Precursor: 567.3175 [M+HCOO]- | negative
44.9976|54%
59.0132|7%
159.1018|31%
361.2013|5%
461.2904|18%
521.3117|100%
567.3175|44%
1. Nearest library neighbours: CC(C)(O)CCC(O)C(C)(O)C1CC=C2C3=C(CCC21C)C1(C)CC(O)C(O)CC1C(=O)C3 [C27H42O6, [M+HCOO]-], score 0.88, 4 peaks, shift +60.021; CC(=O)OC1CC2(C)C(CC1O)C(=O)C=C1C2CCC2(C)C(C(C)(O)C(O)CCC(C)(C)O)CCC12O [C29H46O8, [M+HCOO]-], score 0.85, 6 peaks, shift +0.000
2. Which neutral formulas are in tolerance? C29H46O8 (+0.1 ppm), C26H46F3N2O3P (-1.0 ppm), C24H47ClN4O6 (+1.7 ppm), C27H51FO4S2 (-3.8 ppm); 69 CHNOPSFCl formulas within 5 ppm
3. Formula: C29H46O8
4. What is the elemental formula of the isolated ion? C30H47O10-
5. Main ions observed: 521.3117 C29H45O8-; 461.2904 C27H41O6-; 159.1018 C8H15O3-; 59.0132 C2H3O2-; 44.9976 CHO2-
6. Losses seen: CH2O2 (formic acid from the adduct) to 521.3117
7. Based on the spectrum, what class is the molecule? Lipids and lipid-like molecules / Steroids and steroid derivatives
8. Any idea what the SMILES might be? CC(=O)OC1CC2C(=O)C=C3C(CCC4(C)C(C(C)(O)C(O)CCC(C)(C)O)CCC34O)C2(C)CC1O
9. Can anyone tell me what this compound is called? 3-O-Acetyl-20-hydroxyecdysone
10. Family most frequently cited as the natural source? Asteraceae
11. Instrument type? Orbitrap ID-X
12. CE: 20% (normalized)
